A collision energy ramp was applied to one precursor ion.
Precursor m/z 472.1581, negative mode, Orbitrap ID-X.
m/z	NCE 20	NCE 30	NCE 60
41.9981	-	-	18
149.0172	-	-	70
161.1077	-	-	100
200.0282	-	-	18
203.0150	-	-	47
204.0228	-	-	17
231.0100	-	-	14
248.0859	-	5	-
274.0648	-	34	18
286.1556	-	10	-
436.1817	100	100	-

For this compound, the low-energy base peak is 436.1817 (C23H26N5O2S-) and the high-energy base peak is 161.1077 (C10H13N2-).
ADDUCT	[M+Cl]-
FORMULA	C23H27N5O2S
SMILES	CCCC(NC(=O)c1cnc2snc(C)c2c1)C(=O)Nc1cccc(N2CCCC2)c1
NAME	2-({3-methyl-[1,2]thiazolo[5,4-b]pyridin-5-yl}formamido)-N-[3-(pyrrolidin-1-yl)phenyl]pentanamide
